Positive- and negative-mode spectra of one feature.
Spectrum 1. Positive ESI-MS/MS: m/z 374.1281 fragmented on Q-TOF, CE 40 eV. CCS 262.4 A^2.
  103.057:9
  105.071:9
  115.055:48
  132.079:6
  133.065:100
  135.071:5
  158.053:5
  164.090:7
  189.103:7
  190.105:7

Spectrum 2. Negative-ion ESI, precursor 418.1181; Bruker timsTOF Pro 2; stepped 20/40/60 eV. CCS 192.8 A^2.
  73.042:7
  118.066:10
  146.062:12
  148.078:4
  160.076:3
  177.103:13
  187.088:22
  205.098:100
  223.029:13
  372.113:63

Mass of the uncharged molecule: 373.1208 from 374.1281 as [M+H]+, 373.1199 from 418.1181 as [M+HCOO]-.
Neutral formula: C19H20ClN3O3. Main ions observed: from the [M+HCOO]- precursor, 372.113 C19H19ClN3O3-; 223.029 C10H8ClN2O2-; 205.098 C11H13N2O2-; 187.088 C11H11N2O-; 177.103 C10H13N2O-. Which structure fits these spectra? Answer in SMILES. O=C(CNC(=O)NCc1ccc(Cl)cc1)NC1c2ccccc2CC1O. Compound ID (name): 2-({[(4-chlorophenyl)methyl]carbamoyl}amino)-N-(2-hydroxy-2,3-dihydro-1H-inden-1-yl)acetamide.
